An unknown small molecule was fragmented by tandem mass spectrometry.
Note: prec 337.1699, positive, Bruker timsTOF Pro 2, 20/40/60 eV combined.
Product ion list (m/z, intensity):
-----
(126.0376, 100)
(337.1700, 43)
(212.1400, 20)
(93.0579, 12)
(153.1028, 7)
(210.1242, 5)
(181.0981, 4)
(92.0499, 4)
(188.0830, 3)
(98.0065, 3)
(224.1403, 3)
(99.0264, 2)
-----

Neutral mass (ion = [M+H]+): 337.1699 - 1.0073 = 336.1626 Da.
Elemental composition C16H24N4O2S (+1.9 ppm, RDBE 7), picked from 43 formulas within 10 ppm.
What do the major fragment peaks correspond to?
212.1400 C10H18N3O2+, loss of C6H7NS
210.1242 C10H16N3O2+, loss of C6H9NS
188.0830 C10H10N3O+, loss of C6H15NOS
181.0981 C9H13N2O2+, loss of C7H12N2S
153.1028 C8H13N2O+, loss of C8H12N2OS
126.0376 C6H8NS+, loss of C10H17N3O2
98.0065 C4H4NS+, loss of C12H21N3O2
93.0579 C6H7N+, loss of C10H18N3O2S
92.0499 C6H6N+, loss of C10H19N3O2S
Structural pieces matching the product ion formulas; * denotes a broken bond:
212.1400 *N(C)CCN1C(=O)NC2(CCCC2)C1=O
210.1242 *N(C)CCN1C(=O)NC2(CCCC2)C1=O
181.0981 *CCN1C(=O)NC2(CCCC2)C1=O
126.0376 *Cc1cnc(CC)s1
Structure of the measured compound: 3-(2-{[(2-ethyl-1,3-thiazol-5-yl)methyl](methyl)amino}ethyl)-1,3-diazaspiro[4.4]nonane-2,4-dione, C16H24N4O2S, CCc1ncc(CN(C)CCN2C(=O)NC3(CCCC3)C2=O)s1.
